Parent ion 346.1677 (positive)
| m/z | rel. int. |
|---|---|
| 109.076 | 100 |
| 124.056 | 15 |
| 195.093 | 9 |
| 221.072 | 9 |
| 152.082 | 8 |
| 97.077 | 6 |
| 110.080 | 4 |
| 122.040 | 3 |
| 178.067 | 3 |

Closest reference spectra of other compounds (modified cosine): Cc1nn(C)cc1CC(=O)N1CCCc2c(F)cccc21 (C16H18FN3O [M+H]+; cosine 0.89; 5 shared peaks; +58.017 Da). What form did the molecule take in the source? [M+H]+. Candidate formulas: C17H20FN5O2 (+0.9 ppm), C14H29F2NO2S2 (-1.0 ppm), C10H28N5O4PS (+1.3 ppm), C11H25ClFN5O4 (+7.3 ppm), C15H30Cl2FNO2 (-9.7 ppm); 47 CHNOPSFCl formulas within 10 ppm. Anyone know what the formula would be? C17H20FN5O2. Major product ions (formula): 195.093 C10H12FN2O+; 124.056 C7H7FN+; 109.076 C6H9N2+. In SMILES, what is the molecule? Cc1c(CNC(=O)NC2CCN(c3ccccc3F)C2=O)cnn1C. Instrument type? Bruker timsTOF Pro 2. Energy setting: stepped 20/40/60 eV. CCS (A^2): 179.6.
